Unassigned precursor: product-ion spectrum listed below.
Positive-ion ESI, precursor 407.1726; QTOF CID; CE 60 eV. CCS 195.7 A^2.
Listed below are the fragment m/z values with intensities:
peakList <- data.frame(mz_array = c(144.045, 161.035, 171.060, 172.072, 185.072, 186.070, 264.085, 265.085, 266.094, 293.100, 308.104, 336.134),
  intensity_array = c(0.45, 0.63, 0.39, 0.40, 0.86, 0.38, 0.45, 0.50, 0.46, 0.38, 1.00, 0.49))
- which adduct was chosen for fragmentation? [M+H]+
- Formula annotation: C22H22N4O4
- Notes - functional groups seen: amide; methoxy; pyridine; furan
- Report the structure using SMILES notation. c1c(-c2cc(C)oc2C)nc2onc(C)c2c1C(=O)N(CC)c1ccc(OC)nc1
